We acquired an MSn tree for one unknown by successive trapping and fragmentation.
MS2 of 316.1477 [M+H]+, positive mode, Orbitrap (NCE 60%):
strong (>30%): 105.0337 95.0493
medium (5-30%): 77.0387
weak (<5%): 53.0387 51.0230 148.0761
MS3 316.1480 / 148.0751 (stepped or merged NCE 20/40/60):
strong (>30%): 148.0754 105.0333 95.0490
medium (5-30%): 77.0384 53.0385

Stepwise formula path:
C17H22N3OS+, minus C8H12N2S gives C9H10NO+
Q: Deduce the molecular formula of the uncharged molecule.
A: C17H21N3OS
Q: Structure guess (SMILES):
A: CC(C)c1cnc(N2CCN(C(=O)c3ccccc3)CC2)s1
